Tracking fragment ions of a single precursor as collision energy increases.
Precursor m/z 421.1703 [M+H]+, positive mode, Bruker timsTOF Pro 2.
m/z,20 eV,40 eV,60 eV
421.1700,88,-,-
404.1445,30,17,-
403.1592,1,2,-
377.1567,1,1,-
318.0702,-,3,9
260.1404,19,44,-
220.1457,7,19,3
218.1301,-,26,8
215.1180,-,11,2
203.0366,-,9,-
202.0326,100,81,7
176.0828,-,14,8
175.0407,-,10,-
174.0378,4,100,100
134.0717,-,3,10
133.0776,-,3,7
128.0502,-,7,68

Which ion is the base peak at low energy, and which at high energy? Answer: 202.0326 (C11H8NOS+) and 174.0378 (C10H8NS+), respectively.
Fragments	404.1445 C23H22N3O2S+, 260.1404 C14H18N3O2+, 220.1457 C12H18N3O+, 218.1301 C12H16N3O+, 215.1180 C13H15N2O+, 202.0326 C11H8NOS+, 176.0828 C9H10N3O+, 174.0378 C10H8NS+
Formula	C23H24N4O2S
Smiles	Cc1c(C#N)c(NC(=O)CSc2ccc3ccccc3n2)n(CC2CCCO2)c1C
